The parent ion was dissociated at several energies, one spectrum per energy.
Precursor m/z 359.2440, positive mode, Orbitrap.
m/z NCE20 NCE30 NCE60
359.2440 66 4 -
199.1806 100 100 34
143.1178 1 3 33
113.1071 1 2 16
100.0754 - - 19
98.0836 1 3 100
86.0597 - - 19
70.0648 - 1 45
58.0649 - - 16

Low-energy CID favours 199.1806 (C11H23N2O+), whereas high-energy CID favours 98.0836 (C5H10N2+).
Ion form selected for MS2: [M+H]+. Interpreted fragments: 199.1806 C11H23N2O+, 143.1178 C7H15N2O+, 113.1071 C6H13N2+, 100.0754 C5H10NO+, 98.0836 C5H10N2+, 86.0597 C4H8NO+, 70.0648 C4H8N+, 58.0649 C3H8N+. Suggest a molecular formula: C20H30N4O2. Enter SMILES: Cc1ccc(-c2noc(CN3CCN(CC(O)C(C)(C)C)CC3)n2)cc1. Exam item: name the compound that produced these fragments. 3,3-dimethyl-1-(4-{[3-(4-methylphenyl)-1,2,4-oxadiazol-5-yl]methyl}piperazin-1-yl)butan-2-ol.
